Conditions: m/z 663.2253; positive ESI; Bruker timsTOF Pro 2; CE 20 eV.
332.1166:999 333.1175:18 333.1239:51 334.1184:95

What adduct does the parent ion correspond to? [2M+H]+
Best-fit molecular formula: C15H17N5O2S
